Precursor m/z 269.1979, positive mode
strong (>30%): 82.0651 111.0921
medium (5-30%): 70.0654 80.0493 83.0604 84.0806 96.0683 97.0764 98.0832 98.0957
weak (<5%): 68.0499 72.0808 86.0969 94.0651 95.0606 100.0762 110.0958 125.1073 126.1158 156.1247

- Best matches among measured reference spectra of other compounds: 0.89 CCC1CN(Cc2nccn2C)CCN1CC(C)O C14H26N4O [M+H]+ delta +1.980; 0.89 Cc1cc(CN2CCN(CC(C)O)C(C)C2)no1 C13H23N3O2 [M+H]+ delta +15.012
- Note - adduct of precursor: [M+H]+
- Possible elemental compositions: C10H25FN4O3 (-1.7 ppm), C13H24N4O2 (+2.6 ppm), C8H25ClN8 (+5.8 ppm)
- Molecular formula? C13H24N4O2
- Assigned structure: CCC1CN(Cc2noc(C)n2)CCN1CC(C)O
- MS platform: Bruker timsTOF Pro 2
- Energy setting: 60 eV
- Collision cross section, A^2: 164.6
